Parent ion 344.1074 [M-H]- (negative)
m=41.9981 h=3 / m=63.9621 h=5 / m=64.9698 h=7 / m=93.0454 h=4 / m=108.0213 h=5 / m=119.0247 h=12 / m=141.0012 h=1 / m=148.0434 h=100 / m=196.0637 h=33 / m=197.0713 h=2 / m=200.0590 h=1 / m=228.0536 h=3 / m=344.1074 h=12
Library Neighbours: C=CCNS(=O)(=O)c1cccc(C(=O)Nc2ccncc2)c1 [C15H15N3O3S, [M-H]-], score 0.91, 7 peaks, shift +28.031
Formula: C17H19N3O3S
Fragments: 196.0637 C12H8N2O-, 148.0434 C5H10NO2S-, 119.0247 C6H3N2O-, 64.9698 HO2S-, 63.9621 O2S-
Smiles: O=C(Nc1cccnc1)c1cccc(S(=O)(=O)N2CCCCC2)c1
Instrument: Orbitrap ID-X
Collision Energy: NCE 45
